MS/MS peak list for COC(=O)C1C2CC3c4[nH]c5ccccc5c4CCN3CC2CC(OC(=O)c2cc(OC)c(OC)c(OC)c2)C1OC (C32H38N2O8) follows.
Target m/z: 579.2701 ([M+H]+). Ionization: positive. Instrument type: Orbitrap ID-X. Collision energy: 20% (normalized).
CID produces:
moz 195.0650, intensity 48, annotation C10H11O4+ / moz 335.1758, intensity 4, annotation C21H23N2O2+ / moz 367.2014, intensity 55, annotation C22H27N2O3+ / moz 579.2703, intensity 100, annotation C32H39N2O8+
